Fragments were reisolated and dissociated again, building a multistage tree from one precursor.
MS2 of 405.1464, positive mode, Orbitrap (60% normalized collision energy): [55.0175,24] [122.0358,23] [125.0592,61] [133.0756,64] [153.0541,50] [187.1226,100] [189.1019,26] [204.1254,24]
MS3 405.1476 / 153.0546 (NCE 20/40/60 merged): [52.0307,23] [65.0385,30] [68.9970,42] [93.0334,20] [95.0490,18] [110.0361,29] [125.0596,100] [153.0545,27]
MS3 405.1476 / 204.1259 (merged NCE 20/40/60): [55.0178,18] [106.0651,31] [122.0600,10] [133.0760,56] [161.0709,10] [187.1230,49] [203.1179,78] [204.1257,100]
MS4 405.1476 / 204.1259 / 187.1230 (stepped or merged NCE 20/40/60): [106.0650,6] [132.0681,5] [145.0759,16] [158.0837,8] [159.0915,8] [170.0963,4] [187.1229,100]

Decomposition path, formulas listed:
C20H25N2O5S+, minus C8H9O4S gives C12H16N2O+, minus HO gives C12H15N2+
Adduct	[M+H]+
Formula	C20H24N2O5S
Smiles	COc1ccc(S(=O)(=O)Nc2ccc(C)c(N3CCCCC3=O)c2)c(OC)c1
